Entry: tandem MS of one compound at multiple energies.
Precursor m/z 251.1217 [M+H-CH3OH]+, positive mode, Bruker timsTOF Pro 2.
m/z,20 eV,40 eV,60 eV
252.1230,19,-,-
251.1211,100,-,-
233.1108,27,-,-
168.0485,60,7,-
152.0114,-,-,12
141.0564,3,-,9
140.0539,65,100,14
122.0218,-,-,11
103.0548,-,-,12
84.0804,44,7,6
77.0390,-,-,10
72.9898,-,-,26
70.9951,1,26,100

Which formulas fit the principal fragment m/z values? 233.1108 C13H17N2S+; 168.0485 C8H10NOS+; 140.0539 C7H10NS+; 84.0804 C5H10N+
What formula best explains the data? C14H22N2O2S
Write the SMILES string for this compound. COC1(CNC(=O)Cc2csc(C(C)C)n2)CCC1
